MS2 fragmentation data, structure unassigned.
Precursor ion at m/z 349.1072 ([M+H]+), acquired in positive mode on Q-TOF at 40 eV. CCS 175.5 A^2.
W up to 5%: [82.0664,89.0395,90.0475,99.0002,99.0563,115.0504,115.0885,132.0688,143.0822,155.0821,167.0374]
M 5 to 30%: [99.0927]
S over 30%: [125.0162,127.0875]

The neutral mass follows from [M+H]+ as 349.1072 - 1.0073 = 348.0999 Da.
Accurate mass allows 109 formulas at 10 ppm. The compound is C16H17ClN4O3 (+2.9 ppm, 10 rings plus double bonds).
Identify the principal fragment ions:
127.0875 C6H11N2O+, loss of C10H7ClN2O2
125.0162 C7H6Cl+, loss of C9H12N4O3; chlorobenzyl
99.0927 C5H11N2+, loss of C11H7ClN2O3
99.0563 C4H7N2O+, loss of C12H11ClN2O2
89.0395 C7H5+, loss of C9H13ClN4O3
So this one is 1-({3-[(2-chlorophenyl)methyl]-1,2,4-oxadiazol-5-yl}methyl)-4-ethylpiperazine-2,3-dione, C16H17ClN4O3, with SMILES CCN1CCN(Cc2nc(Cc3ccccc3Cl)no2)C(=O)C1=O.
Remember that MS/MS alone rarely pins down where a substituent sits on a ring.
